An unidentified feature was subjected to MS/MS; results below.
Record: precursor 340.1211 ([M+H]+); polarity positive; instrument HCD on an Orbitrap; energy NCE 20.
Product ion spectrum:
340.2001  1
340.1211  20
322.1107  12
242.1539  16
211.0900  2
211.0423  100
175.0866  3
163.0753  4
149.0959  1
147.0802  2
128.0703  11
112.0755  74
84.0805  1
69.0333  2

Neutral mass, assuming [M+H]+: 340.1211 - 1.0073 = 339.1138 Da.
33 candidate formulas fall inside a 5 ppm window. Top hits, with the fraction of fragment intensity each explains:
C14H23F2NO2S2 0.0 ppm, 88%
C18H18N3O2P +0.5 ppm, 92%
C16H21NO5S -0.6 ppm, 98%
C14H15F2N5O3 -1.4 ppm, 92%
The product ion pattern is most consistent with C16H21NO5S (mass error -0.6 ppm, RDBE 7).
How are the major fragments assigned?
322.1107 C16H20NO4S+, loss of water (H2O)
211.0423 C10H11O3S+, loss of C6H11NO2
128.0703 C6H10NO2+, loss of C10H12O3S
112.0755 C6H10NO+, loss of C10H12O4S
Assign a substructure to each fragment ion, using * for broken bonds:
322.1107 *C(=O)C1CCN(S(=O)(=O)c2ccc3c(c2)CC(C)(C)O3)C1C
211.0423 *S(=O)(=O)c1ccc2c(c1)CC(C)(C)O2
128.0703 *N1CCC(C(=O)O)C1C
112.0755 *C(=O)C1CCN(*)C1C
This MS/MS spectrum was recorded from CC1C(C(=O)O)CCN1S(=O)(=O)c1ccc2c(c1)CC(C)(C)O2, which has the formula C16H21NO5S.
